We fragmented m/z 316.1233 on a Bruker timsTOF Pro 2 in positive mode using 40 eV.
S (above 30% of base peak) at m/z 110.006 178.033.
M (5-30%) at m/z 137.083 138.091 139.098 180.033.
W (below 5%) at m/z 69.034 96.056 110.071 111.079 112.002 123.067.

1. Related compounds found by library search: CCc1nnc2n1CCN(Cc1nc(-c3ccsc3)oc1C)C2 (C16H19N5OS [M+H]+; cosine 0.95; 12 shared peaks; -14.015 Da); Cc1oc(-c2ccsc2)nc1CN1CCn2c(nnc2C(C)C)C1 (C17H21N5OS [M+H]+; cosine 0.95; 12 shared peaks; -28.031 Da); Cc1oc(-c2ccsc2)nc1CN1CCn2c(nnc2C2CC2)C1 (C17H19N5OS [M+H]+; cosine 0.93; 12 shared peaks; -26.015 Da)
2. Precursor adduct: [M+H]+
3. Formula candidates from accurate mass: C12H18FN5O2S (-1.6 ppm), C15H17N5OS (+2.0 ppm), C13H19FN3O3P (+3.9 ppm); 43 CHNOPSFCl formulas within 10 ppm
4. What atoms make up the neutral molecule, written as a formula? C15H17N5OS
5. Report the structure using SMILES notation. c1(C)oc(-c2ccsc2)nc1CN1CCn2c(C)nnc2C1
